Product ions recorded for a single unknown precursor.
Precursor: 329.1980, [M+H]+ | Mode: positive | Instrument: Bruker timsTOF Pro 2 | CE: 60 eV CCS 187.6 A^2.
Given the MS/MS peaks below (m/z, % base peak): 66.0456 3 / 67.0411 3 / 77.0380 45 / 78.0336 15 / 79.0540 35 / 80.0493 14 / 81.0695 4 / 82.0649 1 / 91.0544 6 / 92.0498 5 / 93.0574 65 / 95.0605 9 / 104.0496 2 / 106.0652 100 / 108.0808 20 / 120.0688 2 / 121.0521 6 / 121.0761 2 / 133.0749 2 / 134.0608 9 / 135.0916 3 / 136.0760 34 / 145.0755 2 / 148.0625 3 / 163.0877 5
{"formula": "C18H24N4O2", "smiles": "CCc1cncc(C(=O)N2CC(COC)C(c3cnn(C)c3)C2)c1"}
